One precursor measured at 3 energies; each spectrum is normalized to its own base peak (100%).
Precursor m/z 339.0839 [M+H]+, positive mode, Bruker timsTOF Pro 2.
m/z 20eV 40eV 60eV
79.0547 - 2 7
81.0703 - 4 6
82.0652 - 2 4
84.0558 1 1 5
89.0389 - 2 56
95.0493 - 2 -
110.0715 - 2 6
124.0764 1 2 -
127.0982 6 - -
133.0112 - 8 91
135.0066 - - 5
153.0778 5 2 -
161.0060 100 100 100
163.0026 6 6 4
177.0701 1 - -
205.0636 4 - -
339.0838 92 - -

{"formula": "C15H18N2O3S2", "smiles": "NS(=O)(=O)CC1CCN(C(=O)c2cc3ccccc3s2)CC1"}
